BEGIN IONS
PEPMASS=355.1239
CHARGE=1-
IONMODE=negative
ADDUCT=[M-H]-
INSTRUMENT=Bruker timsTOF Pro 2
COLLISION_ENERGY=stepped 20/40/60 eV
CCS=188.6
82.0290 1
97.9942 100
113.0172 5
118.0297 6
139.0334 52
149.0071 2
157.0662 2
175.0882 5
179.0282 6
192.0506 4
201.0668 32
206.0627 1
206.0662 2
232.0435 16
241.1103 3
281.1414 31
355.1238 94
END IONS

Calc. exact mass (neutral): 356.1307
Parent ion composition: C18H19N4O2S-
For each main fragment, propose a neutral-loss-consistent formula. 232.0435 C12H10NO2S-; 201.0668 C11H9N2O2-; 179.0282 C8H7N2OS-; 175.0882 C10H11N2O-; 139.0334 C6H7N2S-; 118.0297 C7H4NO-; 113.0172 C4H5N2S-; 97.9942 C3H2N2S-
Note: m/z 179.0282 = C8H7N2OS-
Loss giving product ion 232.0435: C6H9N3
Give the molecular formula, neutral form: C18H20N4O2S
Note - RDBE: 11
List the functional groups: amide; thioether; benzene ring; imidazole
Enter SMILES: O=C(CSc1nccn1C1CC1)Nc1cccc(C(=O)NC2CC2)c1
